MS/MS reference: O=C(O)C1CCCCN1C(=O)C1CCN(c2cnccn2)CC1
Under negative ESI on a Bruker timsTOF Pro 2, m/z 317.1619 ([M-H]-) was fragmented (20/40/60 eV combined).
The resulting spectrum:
• [94.0412,19] [C4H4N3-]
• [108.0571,3] [C5H6N3-]
• [120.0569,3] [C6H6N3-]
• [128.0720,59] [C6H10NO2-]
• [150.0918,7] [C9H12NO-]
• [160.0878,3] [C9H10N3-]
• [162.1031,8] [C9H12N3-]
• [164.1082,6] [C10H14NO-]
• [166.1234,6] [C10H16NO-]
• [188.0830,27] [C10H10N3O-]
• [273.1729,39] [C15H21N4O-]
• [317.1622,100] [C16H21N4O3-]
